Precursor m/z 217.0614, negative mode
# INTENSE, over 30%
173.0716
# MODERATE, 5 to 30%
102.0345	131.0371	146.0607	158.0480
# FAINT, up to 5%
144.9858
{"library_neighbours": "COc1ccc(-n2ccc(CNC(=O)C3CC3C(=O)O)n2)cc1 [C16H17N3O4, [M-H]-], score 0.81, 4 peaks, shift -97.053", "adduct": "[M-H]-", "formula": "C11H10N2O3", "fragments": "173.0716 C10H9N2O-, 158.0480 C9H6N2O-", "rdbe": "8", "smiles": "Cn1nc(CC(=O)O)c2ccccc2c1=O", "instrument": "Orbitrap ID-X", "collision_energy": "stepped or merged NCE 15/20/60"}
